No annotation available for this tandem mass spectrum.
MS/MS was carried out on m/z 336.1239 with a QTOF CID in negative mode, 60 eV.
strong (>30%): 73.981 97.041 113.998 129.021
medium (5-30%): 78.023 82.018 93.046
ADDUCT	[M-H]-
FORMULA	C15H20ClN5O2
GROUPS	amide; pyrazole; aryl chloride
SMILES	C1CCC(NC(=O)c2[nH]nc(CC)c2Cl)C1Oc1cnn(C)c1
